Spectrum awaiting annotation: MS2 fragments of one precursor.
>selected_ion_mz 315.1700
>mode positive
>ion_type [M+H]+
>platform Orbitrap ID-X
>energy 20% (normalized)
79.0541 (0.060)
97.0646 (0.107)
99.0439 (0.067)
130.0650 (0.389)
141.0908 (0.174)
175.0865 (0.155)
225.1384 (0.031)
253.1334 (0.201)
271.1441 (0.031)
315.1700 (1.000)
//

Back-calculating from [M+H]+, 315.1700 - 1.0073 yields a neutral mass of 314.1627 Da.
Q: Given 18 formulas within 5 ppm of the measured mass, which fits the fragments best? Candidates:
C18H22N2O3 -1.0 ppm, 100%
C12H23N6O2P +2.3 ppm, 100%
C11H19FN8O2 +3.9 ppm, 100%
Fragment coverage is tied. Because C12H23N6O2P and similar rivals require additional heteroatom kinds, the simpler C18H22N2O3 is chosen (-1.0 ppm; RDBE 9).
Peak-by-peak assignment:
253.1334 C16H17N2O+, loss of C2H6O2
175.0865 C10H11N2O+, loss of C8H12O2
141.0908 C8H13O2+, loss of C10H10N2O
130.0650 C9H8N+, loss of C9H15NO3
97.0646 C6H9O+, loss of C12H14N2O2
Annotated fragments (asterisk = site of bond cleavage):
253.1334 *C1CCC(NC(=O)Cn2ccc3ccccc32)CC1*
175.0865 *NC(=O)Cn1ccc2ccccc21
141.0908 *C1CCC2OCCOC2C1
130.0650 *Cn1ccc2ccccc21
Spectrum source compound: O=C(Cn1ccc2ccccc21)NC1CCC2OCCOC2C1, C18H22N2O3.
